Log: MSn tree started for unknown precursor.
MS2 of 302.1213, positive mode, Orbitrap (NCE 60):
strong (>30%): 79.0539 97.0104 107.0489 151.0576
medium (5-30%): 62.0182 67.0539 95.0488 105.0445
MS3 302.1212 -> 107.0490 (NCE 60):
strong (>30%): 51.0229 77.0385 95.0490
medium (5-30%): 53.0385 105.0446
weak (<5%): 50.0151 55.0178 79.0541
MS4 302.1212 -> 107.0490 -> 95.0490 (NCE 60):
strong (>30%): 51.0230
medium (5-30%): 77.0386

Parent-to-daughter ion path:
C17H20NO2S+ -(C10H13NOS)-> C7H7O+ -(C)-> C6H7O+
Q: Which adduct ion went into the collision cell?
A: [M+H-H2O]+
Q: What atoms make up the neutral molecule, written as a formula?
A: C17H21NO3S
Q: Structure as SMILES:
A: O=C(NCCC(O)c1ccco1)C1(c2cccs2)CCCC1
